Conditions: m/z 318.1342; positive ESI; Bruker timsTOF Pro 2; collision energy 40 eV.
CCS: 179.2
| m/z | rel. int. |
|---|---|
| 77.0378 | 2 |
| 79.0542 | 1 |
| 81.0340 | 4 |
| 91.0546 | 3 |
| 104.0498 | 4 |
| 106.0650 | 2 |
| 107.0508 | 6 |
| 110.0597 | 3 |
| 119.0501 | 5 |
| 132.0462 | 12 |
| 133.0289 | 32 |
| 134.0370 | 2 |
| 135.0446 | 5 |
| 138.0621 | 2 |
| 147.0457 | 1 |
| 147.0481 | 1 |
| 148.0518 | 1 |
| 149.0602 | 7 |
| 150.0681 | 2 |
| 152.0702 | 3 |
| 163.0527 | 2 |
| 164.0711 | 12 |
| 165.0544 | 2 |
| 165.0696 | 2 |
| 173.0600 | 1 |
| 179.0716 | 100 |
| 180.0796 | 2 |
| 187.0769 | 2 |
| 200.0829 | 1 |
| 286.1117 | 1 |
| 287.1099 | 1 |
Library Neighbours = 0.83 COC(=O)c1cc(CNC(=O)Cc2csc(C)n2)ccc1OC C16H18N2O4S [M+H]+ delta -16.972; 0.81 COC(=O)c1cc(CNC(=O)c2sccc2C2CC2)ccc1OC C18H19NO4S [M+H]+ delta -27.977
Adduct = [M+H]+
Candidate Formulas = C8H21FN5O5P (+1.5 ppm), C17H19NO5 (+1.9 ppm), C11H20N5O4P (+5.1 ppm), C7H18ClF2N9O (-6.8 ppm), C7H21Cl2N9O (+7.3 ppm); 43 CHNOPSFCl formulas within 10 ppm
Formula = C17H19NO5
Fragments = 179.0716 C10H11O3+, 133.0289 C8H5O2+, 132.0462 C8H6NO+
Diagnostic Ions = 135.0446 = methylenedioxybenzyl or methoxybenzoyl, 107.0508 = hydroxybenzyl, 91.0546 = benzyl/tropylium
Smiles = COC(=O)c1cc(CNC(=O)CCc2ccco2)ccc1OC
Name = methyl 5-{[3-(furan-2-yl)propanamido]methyl}-2-methoxybenzoate
